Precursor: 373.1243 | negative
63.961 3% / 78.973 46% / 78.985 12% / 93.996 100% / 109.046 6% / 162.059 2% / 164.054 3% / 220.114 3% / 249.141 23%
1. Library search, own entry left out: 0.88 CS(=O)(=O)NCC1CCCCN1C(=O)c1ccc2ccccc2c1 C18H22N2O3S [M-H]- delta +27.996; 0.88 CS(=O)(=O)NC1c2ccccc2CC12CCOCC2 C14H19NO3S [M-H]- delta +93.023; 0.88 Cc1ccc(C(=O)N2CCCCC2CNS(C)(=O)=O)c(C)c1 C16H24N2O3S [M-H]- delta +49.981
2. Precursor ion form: [M+HCOO]-
3. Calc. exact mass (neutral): 328.1257
4. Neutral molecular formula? C15H21FN2O3S
5. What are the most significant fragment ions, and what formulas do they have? 249.141 C14H18FN2O-; 109.046 C7H6F-; 93.996 CH4NO2S-; 78.985 CH3O2S-; 78.973 HNO2S-
6. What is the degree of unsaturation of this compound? 6
7. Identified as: N-[(3-fluoro-4-methylphenyl)methyl]-1-methanesulfonylpiperidine-4-carboxamide
8. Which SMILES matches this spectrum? Cc1ccc(CNC(=O)C2CCN(S(C)(=O)=O)CC2)cc1F
9. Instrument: Bruker timsTOF Pro 2
10. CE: 60 eV
11. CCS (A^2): 188.8
